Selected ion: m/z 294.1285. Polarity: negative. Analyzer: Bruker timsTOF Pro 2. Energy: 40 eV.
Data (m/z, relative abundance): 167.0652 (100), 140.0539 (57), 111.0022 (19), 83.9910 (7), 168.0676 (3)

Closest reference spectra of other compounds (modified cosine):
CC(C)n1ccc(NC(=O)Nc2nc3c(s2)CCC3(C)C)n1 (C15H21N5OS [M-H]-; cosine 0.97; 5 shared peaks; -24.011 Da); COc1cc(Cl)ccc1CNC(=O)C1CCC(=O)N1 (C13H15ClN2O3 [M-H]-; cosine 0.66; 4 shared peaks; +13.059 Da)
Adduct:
[M-H]-
Molecular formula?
C14H21N3O2S
Write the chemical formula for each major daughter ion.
167.0652 C8H11N2S-; 140.0539 C7H10NS-; 111.0022 C4H3N2S-; 83.9910 C3H2NS-
Functional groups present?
urea, thiazole
What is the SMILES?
s1c(NC(=O)NC2CCOC2C)nc2c1CCC2(C)C
Common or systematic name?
1-{4,4-dimethyl-4H,5H,6H-cyclopenta[d][1,3]thiazol-2-yl}-3-[(2R,3R)-2-methyloxolan-3-yl]urea
